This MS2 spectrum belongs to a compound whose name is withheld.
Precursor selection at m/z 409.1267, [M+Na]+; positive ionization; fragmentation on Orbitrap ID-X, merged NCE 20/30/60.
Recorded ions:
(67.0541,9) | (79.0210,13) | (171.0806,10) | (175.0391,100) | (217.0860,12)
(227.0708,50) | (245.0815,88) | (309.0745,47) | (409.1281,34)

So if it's [M+Na]+, the molecule itself is 409.1267 - 22.9892 = 386.1375 Da.
How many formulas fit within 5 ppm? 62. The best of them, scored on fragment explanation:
C12H16F2N10O3 0.0 ppm, 96%
C22H18N4O3 -1.1 ppm, 96%
C21H22O7 +2.4 ppm, 96%
Result: C21H22O7 (+2.4 ppm, RDBE 11). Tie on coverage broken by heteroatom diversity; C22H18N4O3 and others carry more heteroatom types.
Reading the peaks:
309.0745 C16H14NaO5+, loss of C5H8O2
245.0815 C14H13O4+, loss of C7H9NaO3
227.0708 C14H11O3+, loss of C7H11NaO4
217.0860 C13H13O3+, loss of C8H9NaO4
175.0391 C10H7O3+, loss of C11H15NaO4
171.0806 C12H11O+, loss of C9H11NaO6
67.0541 C5H7+, loss of C16H15NaO7
Each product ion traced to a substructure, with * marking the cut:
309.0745 *C1c2c(ccc3ccc(=O)oc23)OC(C)(C)C1OC(C)=O
227.0708 *C1c2c(ccc3ccc(=O)oc23)OC(C)(C)C1*
What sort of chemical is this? Coumarins and derivatives / Pyranocoumarins
Q: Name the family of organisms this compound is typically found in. Apiaceae
Conclusion: Pteryxin, C21H22O7, CC=C(C)C(=O)OC1c2c(ccc3ccc(=O)oc23)OC(C)(C)C1OC(C)=O.
